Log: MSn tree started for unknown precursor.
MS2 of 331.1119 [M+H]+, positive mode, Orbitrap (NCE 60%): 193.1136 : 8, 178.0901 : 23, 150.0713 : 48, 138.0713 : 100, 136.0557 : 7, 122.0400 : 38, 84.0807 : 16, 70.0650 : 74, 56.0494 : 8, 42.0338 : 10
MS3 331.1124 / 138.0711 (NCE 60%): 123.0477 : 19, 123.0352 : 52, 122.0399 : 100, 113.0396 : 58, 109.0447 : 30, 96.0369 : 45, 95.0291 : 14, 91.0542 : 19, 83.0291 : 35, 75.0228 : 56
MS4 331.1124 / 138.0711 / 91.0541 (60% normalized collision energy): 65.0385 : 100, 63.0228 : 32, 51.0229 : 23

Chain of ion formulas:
C14H20FN2O4S+, minus C6H11NO4S gives C8H9FN+, minus CH2FN gives C7H7+
1. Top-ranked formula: C14H19FN2O4S
2. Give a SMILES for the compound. O=C(O)CS(=O)(=O)CCN1CCN(c2ccc(F)cc2)CC1
